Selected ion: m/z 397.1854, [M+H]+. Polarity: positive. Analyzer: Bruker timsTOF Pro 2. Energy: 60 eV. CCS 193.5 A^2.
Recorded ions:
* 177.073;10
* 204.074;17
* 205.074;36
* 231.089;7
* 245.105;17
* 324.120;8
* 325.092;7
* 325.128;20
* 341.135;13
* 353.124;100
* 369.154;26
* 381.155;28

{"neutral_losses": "C2H4 (ethylene) to 369.154", "formula": "C19H23F3N4O2", "smiles": "COc1cc2nc(N3CCC(C(F)(F)F)C4(CCC4)C3)nc(N)c2cc1OC"}
